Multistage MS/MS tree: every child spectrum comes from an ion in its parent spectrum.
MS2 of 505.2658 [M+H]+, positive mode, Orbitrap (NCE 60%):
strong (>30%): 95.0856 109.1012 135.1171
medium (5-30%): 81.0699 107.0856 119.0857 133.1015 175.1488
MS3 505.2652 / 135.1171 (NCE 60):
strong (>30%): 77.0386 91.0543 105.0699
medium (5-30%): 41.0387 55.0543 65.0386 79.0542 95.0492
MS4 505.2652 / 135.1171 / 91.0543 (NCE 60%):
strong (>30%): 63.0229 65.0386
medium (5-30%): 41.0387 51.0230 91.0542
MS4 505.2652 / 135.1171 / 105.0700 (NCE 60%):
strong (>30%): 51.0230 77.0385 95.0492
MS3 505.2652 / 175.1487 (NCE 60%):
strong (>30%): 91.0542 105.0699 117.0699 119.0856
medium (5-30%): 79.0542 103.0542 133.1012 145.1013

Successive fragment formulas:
C24H41O11+, minus C14H26O11 gives C10H15+, minus C3H8 gives C7H7+
C24H41O11+, minus C14H26O11 gives C10H15+, minus C2H6 gives C8H9+
C24H41O11+, minus C11H22O11 gives C13H19+
1. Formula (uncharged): C24H40O11
2. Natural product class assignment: Terpenoids / Apocarotenoids / Apocarotenoids(ε-)
3. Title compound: 2-Cyclohexen-1-one, 3,5,5-trimethyl-4-(3-((6-O-beta-D-xylopyranosyl-beta-D-glucopyranosyl)oxy)butyl)-
4. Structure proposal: CC1=CC(=O)CC(C)(C)C1CCC(C)OC1OC(COC2OCC(O)C(O)C2O)C(O)C(O)C1O
